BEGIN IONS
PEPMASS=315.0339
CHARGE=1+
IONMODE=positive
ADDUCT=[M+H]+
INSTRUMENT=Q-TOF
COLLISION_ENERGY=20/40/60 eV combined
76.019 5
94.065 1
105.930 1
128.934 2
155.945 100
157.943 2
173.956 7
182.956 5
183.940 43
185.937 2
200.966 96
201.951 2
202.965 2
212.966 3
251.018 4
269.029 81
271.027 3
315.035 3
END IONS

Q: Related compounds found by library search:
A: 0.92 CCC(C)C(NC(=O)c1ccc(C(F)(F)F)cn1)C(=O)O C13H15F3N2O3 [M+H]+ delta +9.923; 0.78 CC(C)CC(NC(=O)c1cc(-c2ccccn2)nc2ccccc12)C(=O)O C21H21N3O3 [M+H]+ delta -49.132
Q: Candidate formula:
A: C12H15BrN2O3
Q: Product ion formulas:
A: 269.029 C11H14BrN2O+; 251.018 C11H12BrN2+; 200.966 C6H6BrN2O+; 183.940 C6H3BrNO+; 182.956 C6H4BrN2+; 155.945 C5H3BrN+; 76.019 C5H2N+
Q: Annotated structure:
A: CCC(C)C(NC(=O)c1ccc(Br)cn1)C(=O)O
Q: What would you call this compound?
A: (2S,3S)-2-[(5-bromopyridin-2-yl)formamido]-3-methylpentanoic acid
